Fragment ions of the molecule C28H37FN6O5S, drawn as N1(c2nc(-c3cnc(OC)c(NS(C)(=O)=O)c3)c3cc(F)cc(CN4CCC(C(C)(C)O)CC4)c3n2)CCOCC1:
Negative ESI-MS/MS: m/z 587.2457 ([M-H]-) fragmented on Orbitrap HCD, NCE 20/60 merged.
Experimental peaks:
63.962   9 "O2S-", 76.970   5 "CHO2S-", 78.985   17 "CH3O2S-", 338.141   3, 353.127   4, 445.121   3, 465.240   9, 467.232   2, 493.236   5 "C26H30FN6O3-", 494.242   18, 587.243   100 "C28H36FN6O5S-"
